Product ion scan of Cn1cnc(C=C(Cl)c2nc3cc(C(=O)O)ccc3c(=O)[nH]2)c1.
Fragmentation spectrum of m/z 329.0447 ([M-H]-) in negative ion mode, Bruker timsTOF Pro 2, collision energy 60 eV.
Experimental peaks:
130.0412 999
206.0592 679
194.0359 511
234.0553 495
179.0477 461
105.0458 441 C6H5N2-
206.0357 426
207.0436 173
116.0250 167
250.0467 128
233.0492 110
179.0608 89
Ion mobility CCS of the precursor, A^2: 180.3
